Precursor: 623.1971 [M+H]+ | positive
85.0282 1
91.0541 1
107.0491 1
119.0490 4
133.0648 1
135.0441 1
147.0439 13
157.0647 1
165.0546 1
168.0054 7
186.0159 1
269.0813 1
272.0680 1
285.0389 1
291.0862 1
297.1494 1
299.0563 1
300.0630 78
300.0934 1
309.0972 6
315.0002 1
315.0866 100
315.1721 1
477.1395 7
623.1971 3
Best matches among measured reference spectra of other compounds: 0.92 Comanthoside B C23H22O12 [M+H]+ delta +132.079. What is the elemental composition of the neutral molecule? C29H34O15. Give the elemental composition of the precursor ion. C29H35O15+. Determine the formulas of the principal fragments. 477.1395 C23H25O11+, 315.0866 C17H15O6+, 309.0972 C15H17O7+, 300.0630 C16H12O6+, 168.0054 C7H4O5+, 147.0439 C9H7O2+. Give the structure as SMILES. COc1ccc(-c2cc(=O)c3c(O)c(OC)c(OC4OC(CO)C(O)C(O)C4OC4OC(C)C(O)C(O)C4O)cc3o2)cc1. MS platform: Orbitrap ID-X. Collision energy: NCE 15/20/60 merged.
